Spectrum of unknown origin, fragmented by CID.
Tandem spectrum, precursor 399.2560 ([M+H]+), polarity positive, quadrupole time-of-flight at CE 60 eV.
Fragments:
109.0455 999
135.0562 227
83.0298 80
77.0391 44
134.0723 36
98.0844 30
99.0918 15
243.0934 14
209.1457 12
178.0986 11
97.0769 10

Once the [M+H]+ adduct is accounted for, M = 399.2560 - 1.0073 = 398.2487 Da.
Taking C23H31FN4O from the 49 candidates at 10 ppm (+1.3 ppm error, RDBE 10).
Given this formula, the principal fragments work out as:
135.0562 C7H7N2O+, loss of C16H25FN2
109.0455 C7H6F+, loss of C16H26N4O; fluorobenzyl
77.0391 C6H5+, loss of C17H27FN4O; phenyl
Annotated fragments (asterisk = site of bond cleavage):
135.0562 *C(=O)c1cc(C2CC2)n(*)n1
109.0455 *Cc1ccc(F)cc1
77.0391 *c1ccc(*)cc1
Structure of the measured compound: 1-(1-tert-butyl-5-cyclopropyl-1H-pyrazole-3-carbonyl)-4-[(4-fluorophenyl)methyl]-2-methylpiperazine, C23H31FN4O, CC1CN(Cc2ccc(F)cc2)CCN1C(=O)c1cc(C2CC2)n(C(C)(C)C)n1.
